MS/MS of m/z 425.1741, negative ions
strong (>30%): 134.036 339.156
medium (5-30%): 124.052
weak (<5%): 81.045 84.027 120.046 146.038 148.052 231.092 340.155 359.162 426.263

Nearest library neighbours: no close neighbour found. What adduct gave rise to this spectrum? [M+HCOO]-. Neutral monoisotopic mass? 380.1772. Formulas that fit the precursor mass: C16H30Cl2N4O2 (+3.5 ppm), C17H22F2N6O2 (-3.5 ppm), C18H26FN4O2P (-4.8 ppm), C22H24N2O4 (+6.0 ppm), C15H27F2N4O3P (-7.9 ppm); 80 CHNOPSFCl formulas within 10 ppm. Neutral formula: C17H22F2N6O2. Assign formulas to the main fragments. 359.162 C17H20FN6O2-, 339.156 C17H19N6O2-, 134.036 C6H4N3O-, 124.052 C5H6N3O-. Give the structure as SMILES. Cn1cc(C(=O)NCC2CCN(C(=O)c3ccnn3CC(F)F)CC2)cn1. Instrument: Bruker timsTOF Pro 2. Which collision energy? 40 eV. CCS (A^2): 202.9.
